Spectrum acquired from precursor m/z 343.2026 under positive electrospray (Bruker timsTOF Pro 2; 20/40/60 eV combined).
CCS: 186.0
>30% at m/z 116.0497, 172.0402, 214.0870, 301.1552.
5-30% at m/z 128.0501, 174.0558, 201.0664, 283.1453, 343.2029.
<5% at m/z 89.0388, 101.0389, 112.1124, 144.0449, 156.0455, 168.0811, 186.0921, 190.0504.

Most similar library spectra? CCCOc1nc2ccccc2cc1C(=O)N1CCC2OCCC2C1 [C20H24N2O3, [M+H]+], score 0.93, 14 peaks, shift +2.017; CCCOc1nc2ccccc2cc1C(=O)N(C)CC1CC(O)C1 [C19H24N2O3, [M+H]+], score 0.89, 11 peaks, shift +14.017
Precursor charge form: [M+H]+
Which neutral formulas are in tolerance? C18H31O4P (-2.0 ppm), C20H26N2O3 (+2.9 ppm), C11H31N6O2PS (-4.0 ppm), C20H29ClF2 (+8.0 ppm); 39 CHNOPSFCl formulas within 10 ppm
What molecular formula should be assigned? C20H26N2O3
How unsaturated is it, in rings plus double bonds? 9
Deduced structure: CCCOc1nc2ccccc2cc1C(=O)N1CCC(O)C(C)(C)C1
